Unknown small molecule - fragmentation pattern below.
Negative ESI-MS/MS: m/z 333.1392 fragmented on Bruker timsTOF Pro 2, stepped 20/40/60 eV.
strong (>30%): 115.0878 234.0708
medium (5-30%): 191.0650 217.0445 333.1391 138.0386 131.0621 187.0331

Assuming [M-H]-, subtracting the adduct gives 333.1392 + 1.0073 = 334.1465 Da for the neutral.
Taking C16H22N4O2S from the 52 candidates at 10 ppm (+0.4 ppm error, RDBE 8).
Here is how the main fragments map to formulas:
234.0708 C11H12N3OS-, loss of C5H9NO
217.0445 C11H9N2OS-, loss of C5H12N2O
191.0650 C10H11N2S-, loss of C6H10N2O2
138.0386 C7H8NS-, loss of C9H13N3O2
115.0878 C5H11N2O-, loss of C11H10N2OS
Give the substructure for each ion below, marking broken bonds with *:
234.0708 *NC(=O)C(C)Sc1nc(C)cc(C)c1C#N
217.0445 *C(=O)C(C)Sc1nc(C)cc(C)c1C#N
191.0650 *C(C)Sc1nc(C)cc(C)c1C#N
138.0386 *Sc1nc(C)cc(C)c1*
Compound: c1(C)cc(C)nc(SC(C)C(=O)NC(=O)NCC(C)C)c1C#N; Formula: C16H22N4O2S
